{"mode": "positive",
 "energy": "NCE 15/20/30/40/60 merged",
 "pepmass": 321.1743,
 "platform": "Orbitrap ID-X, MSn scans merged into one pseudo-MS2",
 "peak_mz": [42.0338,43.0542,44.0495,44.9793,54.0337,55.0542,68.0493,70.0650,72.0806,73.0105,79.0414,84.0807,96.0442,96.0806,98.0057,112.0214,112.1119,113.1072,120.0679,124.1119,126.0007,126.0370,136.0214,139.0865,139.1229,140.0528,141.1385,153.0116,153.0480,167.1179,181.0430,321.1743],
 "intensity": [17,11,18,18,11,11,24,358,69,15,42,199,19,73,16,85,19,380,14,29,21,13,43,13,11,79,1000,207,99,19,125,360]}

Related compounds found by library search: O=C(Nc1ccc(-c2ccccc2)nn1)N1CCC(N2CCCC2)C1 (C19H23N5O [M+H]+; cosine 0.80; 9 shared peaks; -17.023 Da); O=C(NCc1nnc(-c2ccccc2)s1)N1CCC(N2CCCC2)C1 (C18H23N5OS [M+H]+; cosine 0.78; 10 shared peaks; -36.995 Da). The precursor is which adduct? [M+H]+. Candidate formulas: C16H24N4OS (-0.2 ppm), C10H23F3N4O4 (-0.4 ppm), C13H22F2N4O3 (+3.2 ppm), C11H19F3N8 (-4.5 ppm), C18H25ClN2O (+4.6 ppm); 13 CHNOPSFCl formulas within 5 ppm. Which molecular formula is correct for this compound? C16H24N4OS. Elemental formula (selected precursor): C16H25N4OS+. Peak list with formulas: 153.0116 C6H5N2OS+; 141.1385 C8H17N2+; 113.1072 C6H13N2+; 84.0807 C5H10N+; 70.0650 C4H8N+. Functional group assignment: amide, tertiary amine, pyrrolidine. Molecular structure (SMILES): Cc1nsc(NC2CC2)c1C(=O)N1CCC(N2CCCC2)C1.
